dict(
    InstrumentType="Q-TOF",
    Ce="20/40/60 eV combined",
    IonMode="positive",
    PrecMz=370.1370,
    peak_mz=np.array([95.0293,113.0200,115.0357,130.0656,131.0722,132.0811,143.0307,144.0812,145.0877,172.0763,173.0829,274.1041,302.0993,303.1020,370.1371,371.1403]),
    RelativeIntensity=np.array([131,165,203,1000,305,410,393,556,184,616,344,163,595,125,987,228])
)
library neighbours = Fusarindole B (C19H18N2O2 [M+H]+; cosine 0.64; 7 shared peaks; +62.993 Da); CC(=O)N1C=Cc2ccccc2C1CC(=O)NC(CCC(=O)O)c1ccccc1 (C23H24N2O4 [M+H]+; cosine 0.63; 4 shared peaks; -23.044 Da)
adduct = [M+H]+
candidate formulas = C20H17F2N3O2 (+2.3 ppm), C11H24F4N3O2PS (+9.3 ppm), C12H25ClN5O4P (-9.6 ppm); 96 CHNOPSFCl formulas within 10 ppm
formula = C20H17F2N3O2
fragments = 302.0993 C17H14F2NO2+; 144.0812 C10H10N+; 130.0656 C9H8N+
smiles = c1ccnn1C1Cc2ccccc2N(C(=O)COc2ccc(F)cc2F)C1
